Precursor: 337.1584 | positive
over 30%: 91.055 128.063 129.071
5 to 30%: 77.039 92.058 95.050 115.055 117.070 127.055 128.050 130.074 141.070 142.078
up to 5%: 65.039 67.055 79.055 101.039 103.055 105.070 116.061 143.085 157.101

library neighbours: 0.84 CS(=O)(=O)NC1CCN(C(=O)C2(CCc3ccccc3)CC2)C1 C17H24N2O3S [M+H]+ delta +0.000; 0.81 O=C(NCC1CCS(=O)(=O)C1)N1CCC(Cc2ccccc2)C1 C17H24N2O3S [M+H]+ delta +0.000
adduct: [M+H]+
candidate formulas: C17H24N2O3S (+1.1 ppm), C18H25O4P (+6.2 ppm), C13H20N8OS (+9.1 ppm), C14H25ClF4O2 (+9.5 ppm); 49 CHNOPSFCl formulas within 10 ppm
formula: C17H24N2O3S
groups: sulfone, urea, benzene ring, pyrrolidine
smiles: c1cccc(C2CN(C(=O)NCCS(C)(=O)=O)CC23CCC3)c1
instrument: Bruker timsTOF Pro 2
collision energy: 60 eV
ccs: 180.6
